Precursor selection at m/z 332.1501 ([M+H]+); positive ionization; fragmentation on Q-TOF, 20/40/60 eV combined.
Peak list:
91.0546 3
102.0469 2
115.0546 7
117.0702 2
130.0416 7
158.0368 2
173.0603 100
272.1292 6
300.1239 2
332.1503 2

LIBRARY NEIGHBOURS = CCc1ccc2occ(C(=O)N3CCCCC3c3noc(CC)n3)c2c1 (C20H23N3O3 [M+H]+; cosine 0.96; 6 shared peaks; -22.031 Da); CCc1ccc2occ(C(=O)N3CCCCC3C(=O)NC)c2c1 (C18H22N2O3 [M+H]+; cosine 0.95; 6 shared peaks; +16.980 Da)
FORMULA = C18H21NO5
PRECURSOR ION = C18H22NO5+
GROUPS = ester; amide; methoxy; benzene ring; furan
SMILES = CCc1ccc2occ(C(=O)NC3(C(=O)OC)CCOCC3)c2c1
